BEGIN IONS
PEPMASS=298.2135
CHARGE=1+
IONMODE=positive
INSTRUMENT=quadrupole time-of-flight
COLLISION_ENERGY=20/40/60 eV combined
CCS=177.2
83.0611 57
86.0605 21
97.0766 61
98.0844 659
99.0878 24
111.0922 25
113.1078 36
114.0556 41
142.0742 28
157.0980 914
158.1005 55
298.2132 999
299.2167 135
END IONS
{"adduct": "[M+H]+", "candidate_formulas": "C15H27N3O3 (+3.3 ppm), C13H29F2N3S (+4.0 ppm), C10H28ClN7O (+6.2 ppm), C9H28N7O2P (+6.8 ppm), C15H30ClF2N (+9.2 ppm); 11 CHNOPSFCl formulas within 10 ppm", "formula": "C15H27N3O3", "rdbe": "4", "smiles": "CN(C(=O)CN1CCN(CC(=O)O)CC1)C1CCCCC1"}
